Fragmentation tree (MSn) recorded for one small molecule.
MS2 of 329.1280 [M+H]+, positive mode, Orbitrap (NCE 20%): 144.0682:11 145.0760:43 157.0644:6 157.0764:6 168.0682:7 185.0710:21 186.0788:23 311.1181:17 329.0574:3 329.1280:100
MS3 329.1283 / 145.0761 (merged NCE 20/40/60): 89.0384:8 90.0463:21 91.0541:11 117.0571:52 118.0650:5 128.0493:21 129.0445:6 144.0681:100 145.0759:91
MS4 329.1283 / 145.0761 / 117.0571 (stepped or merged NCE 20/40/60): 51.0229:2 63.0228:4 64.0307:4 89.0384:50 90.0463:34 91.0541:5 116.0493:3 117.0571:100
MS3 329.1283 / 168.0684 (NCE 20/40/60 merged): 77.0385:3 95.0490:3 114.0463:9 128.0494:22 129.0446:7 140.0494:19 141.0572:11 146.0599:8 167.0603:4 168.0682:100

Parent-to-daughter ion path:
C21H17N2O2+, minus C12H8O2 gives C9H9N2+, minus CH2N gives C8H7N+
C21H17N2O2+, minus C10H9O2 gives C11H8N2+
1. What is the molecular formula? C21H16N2O2
2. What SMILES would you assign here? O=C(COc1cccc2ccccc12)Nc1cccc2cccnc12
